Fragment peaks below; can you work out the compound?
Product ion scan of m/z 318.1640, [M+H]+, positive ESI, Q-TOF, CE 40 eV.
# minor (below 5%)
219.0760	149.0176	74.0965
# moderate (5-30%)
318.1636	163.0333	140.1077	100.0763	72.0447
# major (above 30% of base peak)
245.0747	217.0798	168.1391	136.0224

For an [M+H]+ ion, the uncharged species has mass 318.1640 - 1.0073 = 317.1567 Da.
30 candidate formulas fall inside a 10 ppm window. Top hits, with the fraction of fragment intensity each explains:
C17H23N3OS +1.7 ppm, 99%
C16H25ClFNO2 +3.0 ppm, 88%
C15H25FNO3P +3.5 ppm, 88%
C8H22F2N7O2P +8.4 ppm, 88%
m/z 136.0224 cannot arise from C16H25ClFNO2, but from C17H23N3OS it is readily C7H6NS+.
Selected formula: C17H23N3OS (error +1.7 ppm, RDBE 8).
Interpreting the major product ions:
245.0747 C13H13N2OS+, loss of diethylamine (C4H11N)
217.0798 C12H13N2S+, loss of C5H11NO
168.1391 C10H18NO+, loss of C7H6N2S
163.0333 C8H7N2S+, loss of C9H17NO
136.0224 C7H6NS+, loss of C10H18N2O
100.0763 C5H10NO+, loss of C12H14N2S
72.0447 C3H6NO+, loss of C14H18N2S
Structural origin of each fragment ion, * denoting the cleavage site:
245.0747 *C(=O)C1CCN(c2snc3ccccc23)CC1
217.0798 *C1CCN(c2snc3ccccc23)CC1
168.1391 *CCC(CC*)C(=O)N(CC)CC
136.0224 *c1snc2ccccc12
The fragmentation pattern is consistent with CCN(CC)C(=O)C1CCN(c2snc3ccccc23)CC1, formula C17H23N3OS.
